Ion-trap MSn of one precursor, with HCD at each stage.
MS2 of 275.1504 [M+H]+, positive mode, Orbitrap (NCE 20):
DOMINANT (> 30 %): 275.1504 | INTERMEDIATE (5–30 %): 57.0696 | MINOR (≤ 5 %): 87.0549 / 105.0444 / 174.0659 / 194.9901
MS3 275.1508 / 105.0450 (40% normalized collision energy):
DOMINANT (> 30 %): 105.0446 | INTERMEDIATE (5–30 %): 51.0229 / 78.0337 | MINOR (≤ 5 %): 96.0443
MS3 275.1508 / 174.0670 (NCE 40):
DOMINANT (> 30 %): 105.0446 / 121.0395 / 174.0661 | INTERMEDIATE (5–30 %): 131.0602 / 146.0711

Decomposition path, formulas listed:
C14H19N4O2+, minus C5H11NO gives C9H8N3O+
Q: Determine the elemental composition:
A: C14H18N4O2
Q: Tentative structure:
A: n1ccc(-c2noc(C(C)NC(=O)C(C)(C)C)n2)cc1
